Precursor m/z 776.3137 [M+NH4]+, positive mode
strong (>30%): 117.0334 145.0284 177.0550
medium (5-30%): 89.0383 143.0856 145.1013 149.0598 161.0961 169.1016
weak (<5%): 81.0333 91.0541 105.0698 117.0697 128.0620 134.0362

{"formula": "C38H46O16", "fragments": "177.0550 C10H9O3+, 145.0284 C9H5O2+, 117.0334 C8H5O+", "diagnostic_ions": "177.0550 = feruloyl acylium; 91.0541 = benzyl/tropylium", "smiles": "COc1cc(C=CC(=O)OC2CC(OC(C)=O)C(OC(C)=O)C3C2CCC2C(=O)OC(c4ccoc4)CC23C)ccc1OC1OC(CO)C(O)C(O)C1O", "instrument": "Orbitrap ID-X", "collision_energy": "NCE 60%"}
